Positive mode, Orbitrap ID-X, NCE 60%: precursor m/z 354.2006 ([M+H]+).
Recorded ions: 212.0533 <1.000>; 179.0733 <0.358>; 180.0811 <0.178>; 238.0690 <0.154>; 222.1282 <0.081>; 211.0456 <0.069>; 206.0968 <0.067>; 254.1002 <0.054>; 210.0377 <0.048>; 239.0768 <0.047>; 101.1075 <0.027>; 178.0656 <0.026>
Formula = C21H27N3S
Smiles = CC(C)c1ccc2c(c1)C(N1CCN(C)CC1)Cc1cccnc1S2
